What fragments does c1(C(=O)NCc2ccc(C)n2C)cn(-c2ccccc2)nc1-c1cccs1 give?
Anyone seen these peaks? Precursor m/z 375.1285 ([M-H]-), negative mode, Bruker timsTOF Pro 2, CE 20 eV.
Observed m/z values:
#m/z intensity label
121.078 9 C7H9N2-
225.050 100 C13H9N2S-
225.057 19
375.127 10 C21H19N4OS-
